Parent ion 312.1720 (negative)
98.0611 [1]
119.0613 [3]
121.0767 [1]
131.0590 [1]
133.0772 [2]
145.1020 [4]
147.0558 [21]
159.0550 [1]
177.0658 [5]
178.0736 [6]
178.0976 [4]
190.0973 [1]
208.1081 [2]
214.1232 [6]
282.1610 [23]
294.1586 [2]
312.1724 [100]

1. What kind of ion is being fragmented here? [M-H]-
2. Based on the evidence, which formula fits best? C18H23N3O2
3. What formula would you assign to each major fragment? 282.1610 C17H20N3O-, 214.1232 C14H16NO-, 178.0976 C9H12N3O-, 178.0736 C9H10N2O2-, 177.0658 C9H9N2O2-, 147.0558 C8H7N2O-
4. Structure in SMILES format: Cc1ccccc1CN(C)C(=O)C1CCCOC1c1ncc[nH]1
5. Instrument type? Bruker timsTOF Pro 2
6. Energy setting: 20/40/60 eV combined
7. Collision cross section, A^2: 176.5
